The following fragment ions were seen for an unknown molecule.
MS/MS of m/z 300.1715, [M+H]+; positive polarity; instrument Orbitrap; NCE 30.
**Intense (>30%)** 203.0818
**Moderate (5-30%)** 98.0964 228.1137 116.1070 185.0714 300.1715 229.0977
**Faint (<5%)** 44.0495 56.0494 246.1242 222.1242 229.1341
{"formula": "C17H21N3O2", "smiles": "CCC1CN(C(=O)c2cc(Cc3ccccc3)[nH]n2)CCO1"}
